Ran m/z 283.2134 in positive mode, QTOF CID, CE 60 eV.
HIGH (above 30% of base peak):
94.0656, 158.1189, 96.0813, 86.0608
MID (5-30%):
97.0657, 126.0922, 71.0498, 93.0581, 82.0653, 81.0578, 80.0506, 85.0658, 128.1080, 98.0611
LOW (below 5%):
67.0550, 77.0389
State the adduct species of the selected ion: [M+H]+
Formulas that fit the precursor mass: C14H26N4O2 (+1.9 ppm), C11H27FN4O3 (-2.1 ppm), C9H27ClN8 (+5.0 ppm)
Which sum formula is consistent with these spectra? C14H26N4O2
Product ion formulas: 158.1189 C8H16NO2+, 96.0813 C6H10N+, 94.0656 C6H8N+
Identify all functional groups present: methoxy; tertiary amine; pyrrolidine
Compound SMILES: CCCn1c(C)nnc1CN1CC(OC)CC1COC
